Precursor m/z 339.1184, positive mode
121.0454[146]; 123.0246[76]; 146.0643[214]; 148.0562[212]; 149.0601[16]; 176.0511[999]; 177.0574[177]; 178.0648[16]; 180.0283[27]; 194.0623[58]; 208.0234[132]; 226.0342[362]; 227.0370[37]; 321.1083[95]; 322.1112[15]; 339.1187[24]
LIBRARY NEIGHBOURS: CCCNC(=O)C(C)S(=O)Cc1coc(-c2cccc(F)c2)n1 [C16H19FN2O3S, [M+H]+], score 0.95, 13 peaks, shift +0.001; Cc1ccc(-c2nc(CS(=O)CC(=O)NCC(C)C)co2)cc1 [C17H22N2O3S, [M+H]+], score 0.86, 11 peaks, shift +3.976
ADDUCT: [M+H]+
FORMULA: C16H19FN2O3S
FRAGMENTS: 226.0342 C10H9FNO2S+, 176.0511 C10H7FNO+, 146.0643 C6H12NOS+
RDBE: 8
SMILES: Fc1ccc(-c2nc(CS(=O)C(C)C(=O)NCCC)co2)cc1
INSTRUMENT: Bruker timsTOF Pro 2
COLLISION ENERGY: 20 eV
CCS: 175.7
